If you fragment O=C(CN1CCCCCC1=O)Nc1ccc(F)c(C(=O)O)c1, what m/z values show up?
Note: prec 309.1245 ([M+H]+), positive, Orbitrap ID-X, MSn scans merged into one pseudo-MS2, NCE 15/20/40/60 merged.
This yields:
44.0495 25 "C2H6N+" / 55.0542 8 "C4H7+" / 56.0495 7 "C3H6N+" / 69.0698 6 "C5H9+" / 98.0963 78 "C6H12N+" / 126.0913 100 "C7H12NO+" / 154.0862 69 "C8H12NO2+"
